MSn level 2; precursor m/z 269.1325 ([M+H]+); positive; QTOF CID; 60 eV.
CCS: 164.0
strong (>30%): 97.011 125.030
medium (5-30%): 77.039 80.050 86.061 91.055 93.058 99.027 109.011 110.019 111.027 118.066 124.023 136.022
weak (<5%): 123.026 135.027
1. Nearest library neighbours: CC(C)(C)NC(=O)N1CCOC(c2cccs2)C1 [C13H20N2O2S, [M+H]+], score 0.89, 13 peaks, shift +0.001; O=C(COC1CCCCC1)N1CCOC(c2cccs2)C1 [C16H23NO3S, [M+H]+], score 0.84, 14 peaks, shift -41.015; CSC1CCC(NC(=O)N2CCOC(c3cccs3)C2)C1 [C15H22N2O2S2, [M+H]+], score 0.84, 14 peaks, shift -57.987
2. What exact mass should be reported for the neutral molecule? 268.1245
3. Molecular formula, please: C13H20N2O2S
4. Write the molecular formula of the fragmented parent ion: C13H21N2O2S+
5. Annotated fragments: 125.030 C6H7NS+, 111.027 C6H7S+, 99.027 C5H7S+, 97.011 C5H5S+, 80.050 C5H6N+
6. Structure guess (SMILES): CC(N)C(C)C(=O)N1CCOC(c2cccs2)C1
